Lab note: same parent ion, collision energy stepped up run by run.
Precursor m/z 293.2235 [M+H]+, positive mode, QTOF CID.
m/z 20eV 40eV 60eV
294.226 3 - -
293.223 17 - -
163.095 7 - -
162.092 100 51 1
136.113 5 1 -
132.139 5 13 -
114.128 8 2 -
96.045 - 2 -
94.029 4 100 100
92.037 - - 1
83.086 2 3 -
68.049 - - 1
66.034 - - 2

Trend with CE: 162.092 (C10H12NO+) dominant early, 94.029 (C5H4NO+) dominant late.
1. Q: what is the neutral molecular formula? C17H28N2O2
2. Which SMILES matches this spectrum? CC(C)CC(CO)N(C)C(=O)c1cccn1C1CCCC1
